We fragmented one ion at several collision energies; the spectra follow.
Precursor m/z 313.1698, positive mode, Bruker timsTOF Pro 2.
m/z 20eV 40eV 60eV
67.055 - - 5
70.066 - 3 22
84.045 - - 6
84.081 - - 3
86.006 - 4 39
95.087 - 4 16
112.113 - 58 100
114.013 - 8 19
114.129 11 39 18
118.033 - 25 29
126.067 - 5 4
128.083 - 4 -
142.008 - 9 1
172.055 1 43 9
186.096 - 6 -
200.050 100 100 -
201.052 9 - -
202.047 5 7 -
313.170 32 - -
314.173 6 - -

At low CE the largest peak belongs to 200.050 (C7H10N3O2S+); by high CE, 112.113 (C7H14N+) is largest.
What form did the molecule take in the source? [M+H]+
Fragment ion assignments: 200.050 C7H10N3O2S+; 172.055 C6H10N3OS+; 118.033 C4H8NOS+; 114.129 C7H16N+; 114.013 C3H4N3S+; 112.113 C7H14N+; 95.087 C7H11+; 86.006 C3H4NS+
Elemental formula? C14H24N4O2S
Top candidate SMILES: COCCn1cnnc1SCC(=O)N1C(C)CCCC1C
Assigned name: 1-(2,6-dimethylpiperidin-1-yl)-2-{[4-(2-methoxyethyl)-4H-1,2,4-triazol-3-yl]sulfanyl}ethan-1-one
